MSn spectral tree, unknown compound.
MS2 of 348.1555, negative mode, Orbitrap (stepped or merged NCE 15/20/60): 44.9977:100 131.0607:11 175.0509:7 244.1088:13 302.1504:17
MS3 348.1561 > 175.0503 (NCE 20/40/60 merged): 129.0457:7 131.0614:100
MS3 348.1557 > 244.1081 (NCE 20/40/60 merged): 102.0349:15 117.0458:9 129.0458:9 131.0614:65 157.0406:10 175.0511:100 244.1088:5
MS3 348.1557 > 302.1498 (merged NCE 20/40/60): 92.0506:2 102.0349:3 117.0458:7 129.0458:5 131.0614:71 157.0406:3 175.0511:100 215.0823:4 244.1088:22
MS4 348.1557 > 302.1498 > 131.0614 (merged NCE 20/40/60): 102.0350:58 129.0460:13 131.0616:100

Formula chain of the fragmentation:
C17H22N3O5- -(C4H8O3)-> C13H14N3O2-
C17H22N3O5- -(CH2O2)-> C16H20N3O3- -(C8H13NO3)-> C8H7N2-
adduct: [M+HCOO]-
formula: C16H21N3O3
smiles: C1COCCN1C(=O)Cn1c(C(O)CC)nc2ccccc21
name: 2-[2-(1-hydroxypropyl)-1H-benzimidazol-1-yl]-1-(morpholin-4-yl)ethanone
